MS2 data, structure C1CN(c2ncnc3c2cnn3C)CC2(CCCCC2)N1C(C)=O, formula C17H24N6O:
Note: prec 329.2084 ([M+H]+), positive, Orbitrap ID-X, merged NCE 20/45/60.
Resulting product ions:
329.2086: 100 (C17H25N6O+)
109.0394: 34
86.0598: 33 (C4H8NO+)
150.0774: 31 (C6H8N5+)
178.0979: 24
244.1562: 18 (C13H18N5+)
95.0853: 17 (C7H11+)
176.0932: 15 (C8H10N5+)
67.0539: 12 (C5H7+)
44.0493: 9 (C2H6N+)
217.1203: 8 (C10H13N6+)
235.1305: 8 (C10H15N6O+)
70.0650: 6 (C4H8N+)
178.1343: 5
139.0864: 4 (C7H11N2O+)
270.1724: 4 (C15H20N5+)
163.0865: 4
119.0496: 3 (C8H7O+)
162.0773: 3 (C7H8N5+)
112.0867: 3
